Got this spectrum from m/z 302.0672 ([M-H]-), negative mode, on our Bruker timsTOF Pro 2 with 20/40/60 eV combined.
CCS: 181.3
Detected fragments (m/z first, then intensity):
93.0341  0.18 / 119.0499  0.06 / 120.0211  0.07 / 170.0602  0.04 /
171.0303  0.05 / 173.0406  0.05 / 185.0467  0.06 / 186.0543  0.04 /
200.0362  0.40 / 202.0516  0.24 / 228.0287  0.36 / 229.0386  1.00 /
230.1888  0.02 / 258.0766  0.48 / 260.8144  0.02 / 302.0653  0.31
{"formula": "C15H13NO6", "smiles": "c1(C(=O)O)cc(CNC(=O)c2ccc3c(c2)OCO3)oc1C"}
